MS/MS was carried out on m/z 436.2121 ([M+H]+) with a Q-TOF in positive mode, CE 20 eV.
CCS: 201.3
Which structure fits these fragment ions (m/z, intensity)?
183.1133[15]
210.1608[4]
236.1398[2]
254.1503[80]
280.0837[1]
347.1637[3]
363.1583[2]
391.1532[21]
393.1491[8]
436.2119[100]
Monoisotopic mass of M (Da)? 435.2037
Which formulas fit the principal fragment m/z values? 391.1532 C19H24ClN4O3+; 210.1608 C11H20N3O+; 183.1133 C9H15N2O2+
Which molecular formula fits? C21H30ClN5O3
Compute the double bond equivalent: 9
Annotated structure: CN(C)C(=O)N1CCC(C(=O)N2CCN(CC(=O)Nc3ccc(Cl)cc3)CC2)CC1
